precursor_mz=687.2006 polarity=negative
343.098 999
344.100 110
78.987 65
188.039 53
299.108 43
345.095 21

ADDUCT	[2M-H]-
NEUTRAL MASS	344.1042
FORMULA	C14H20N2O6S
FRAGMENTS	188.039 C7H10NO3S-; 78.987 CH3O2S-
NAME	5-{[(1-methanesulfonylpiperidin-2-yl)formamido]methyl}-2-methylfuran-3-carboxylic acid
SMILES	Cc1oc(CNC(=O)C2CCCCN2S(C)(=O)=O)cc1C(=O)O
INSTRUMENT	Bruker timsTOF Pro 2
COLLISION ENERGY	40 eV
CCS	252.7
